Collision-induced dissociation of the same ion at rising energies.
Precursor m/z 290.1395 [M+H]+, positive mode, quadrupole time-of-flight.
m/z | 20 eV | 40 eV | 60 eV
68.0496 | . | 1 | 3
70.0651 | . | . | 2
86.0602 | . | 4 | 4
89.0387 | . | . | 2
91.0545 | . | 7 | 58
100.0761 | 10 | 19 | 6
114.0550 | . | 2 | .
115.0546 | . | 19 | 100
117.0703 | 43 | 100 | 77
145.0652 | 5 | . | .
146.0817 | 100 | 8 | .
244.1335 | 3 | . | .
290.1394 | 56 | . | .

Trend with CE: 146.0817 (C6H12NO3+) dominant early, 115.0546 (C9H7+) dominant late.
1. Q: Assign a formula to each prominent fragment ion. 146.0817 C6H12NO3+; 117.0703 C9H9+; 115.0546 C9H7+; 100.0761 C5H10NO+; 91.0545 C7H7+
2. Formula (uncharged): C16H19NO4
3. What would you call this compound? 1-(2,3-dihydro-1H-indene-2-carbonyl)-3-methoxypyrrolidine-3-carboxylic acid
4. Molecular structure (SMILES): c12ccccc1CC(C(=O)N1CCC(OC)(C(=O)O)C1)C2
